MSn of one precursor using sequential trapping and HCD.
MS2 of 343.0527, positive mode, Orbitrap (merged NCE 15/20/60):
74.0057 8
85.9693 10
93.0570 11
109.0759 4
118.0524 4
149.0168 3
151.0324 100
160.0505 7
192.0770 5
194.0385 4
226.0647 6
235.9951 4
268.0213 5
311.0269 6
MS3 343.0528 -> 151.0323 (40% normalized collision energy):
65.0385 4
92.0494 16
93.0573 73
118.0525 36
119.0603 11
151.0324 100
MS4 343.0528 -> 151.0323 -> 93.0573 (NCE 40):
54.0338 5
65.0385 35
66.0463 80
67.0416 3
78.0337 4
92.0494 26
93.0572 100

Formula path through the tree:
C12H15N4O4S2+ -(C5H8N2O4S)-> C7H7N2S+ -(CNS)-> C6H7N+
ADDUCT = [M+H]+
FORMULA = C12H14N4O4S2
SMILES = COC(=O)N=C(S)Nc1ccccc1NC(S)=NC(=O)OC
